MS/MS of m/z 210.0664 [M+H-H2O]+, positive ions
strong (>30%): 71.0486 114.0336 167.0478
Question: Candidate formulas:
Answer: C12H9N3O2 (+0.9 ppm), C6H15Cl2N5 (-3.4 ppm), C9H10FN3O3 (-4.1 ppm); 6 CHNOPSFCl formulas within 5 ppm
Question: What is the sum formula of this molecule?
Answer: C12H9N3O2
Question: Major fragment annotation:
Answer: 167.0478 C10H5N3+
Question: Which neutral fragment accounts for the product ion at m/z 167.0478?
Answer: C2H3O
Question: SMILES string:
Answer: c1(C)cc(C(=O)O)nn1-c1cccc(C#N)c1
Question: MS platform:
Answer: Orbitrap ID-X
Question: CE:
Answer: NCE 60
